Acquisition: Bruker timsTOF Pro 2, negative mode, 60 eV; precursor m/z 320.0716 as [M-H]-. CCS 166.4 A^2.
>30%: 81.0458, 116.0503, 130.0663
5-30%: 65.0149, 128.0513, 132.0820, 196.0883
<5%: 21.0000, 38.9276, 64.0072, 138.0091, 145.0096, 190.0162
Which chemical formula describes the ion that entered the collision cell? C14H14N3O4S-. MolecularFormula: C14H15N3O4S. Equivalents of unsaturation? 9. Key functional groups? carboxylic acid, aniline nitrogen, sulfonamide, benzene ring, pyrazole. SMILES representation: Cn1ccc(S(=O)(=O)N2CC(CC(=O)O)c3ccccc32)n1.
